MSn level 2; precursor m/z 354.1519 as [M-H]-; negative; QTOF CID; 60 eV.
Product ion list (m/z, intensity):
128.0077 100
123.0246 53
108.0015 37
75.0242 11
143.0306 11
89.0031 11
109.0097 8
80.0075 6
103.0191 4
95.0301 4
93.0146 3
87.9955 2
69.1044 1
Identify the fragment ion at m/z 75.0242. C6H3-
Formula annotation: C18H23F2NO4
Translate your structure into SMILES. C1COCCC12C(NC(=O)c1c(F)ccc(OC)c1F)CC2OCC
